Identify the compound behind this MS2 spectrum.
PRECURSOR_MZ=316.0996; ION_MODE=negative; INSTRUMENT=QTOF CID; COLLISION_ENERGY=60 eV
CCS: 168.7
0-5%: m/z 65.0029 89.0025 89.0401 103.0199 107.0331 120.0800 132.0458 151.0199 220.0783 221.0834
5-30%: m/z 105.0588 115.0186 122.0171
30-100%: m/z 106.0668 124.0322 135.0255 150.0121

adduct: [M-H]-
fragments: 150.0121 C8H3FO2-; 135.0255 C8H4FO-; 122.0171 C7H3FO-; 115.0186 C8H3O-; 106.0668 C7H8N-; 105.0588 C7H7N-
formula: C17H16FNO4
smiles: COc1ccc(CC(=O)Nc2ccc(C(=O)O)c(C)c2)cc1F
